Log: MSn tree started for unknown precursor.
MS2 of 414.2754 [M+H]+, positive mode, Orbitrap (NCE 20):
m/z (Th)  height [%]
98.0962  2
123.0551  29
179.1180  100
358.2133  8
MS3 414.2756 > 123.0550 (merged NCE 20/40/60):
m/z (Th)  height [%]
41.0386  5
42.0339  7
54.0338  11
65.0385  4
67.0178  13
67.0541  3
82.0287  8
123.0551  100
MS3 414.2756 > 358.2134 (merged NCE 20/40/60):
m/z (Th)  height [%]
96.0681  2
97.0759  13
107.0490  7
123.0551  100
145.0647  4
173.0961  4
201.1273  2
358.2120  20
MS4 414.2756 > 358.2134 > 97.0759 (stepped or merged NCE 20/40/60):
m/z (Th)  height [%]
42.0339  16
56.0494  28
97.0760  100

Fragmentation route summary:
C24H36N3O3+ -(C18H29NO2)-> C6H7N2O+
C24H36N3O3+ -(C4H8)-> C20H28N3O3+ -(C15H19NO3)-> C5H9N2+
- Neutral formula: C24H35N3O3
- Putative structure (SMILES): Cc1nn(C(C)(C)C)c(C)c1C(=O)NCC1(c2ccc(OCC)cc2)CCOCC1
